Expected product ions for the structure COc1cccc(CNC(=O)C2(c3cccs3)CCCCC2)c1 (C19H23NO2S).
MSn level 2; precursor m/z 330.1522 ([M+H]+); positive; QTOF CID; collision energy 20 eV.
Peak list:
Peak m/z = 83.086 85.011 97.011 121.065 165.074 167.070 167.090 246.149 285.130 330.153
intensity = 5.6 2.2 2.8 31.9 46.1 2.8 21.5 8.8 3.6 100.0
assignment = [C6H11+] [C4H5S+] [C5H5S+] [C8H9O+] [C10H13S+] - [C10H15S+] [C15H20NO2+] - [C19H24NO2S+]
CCS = 180.1
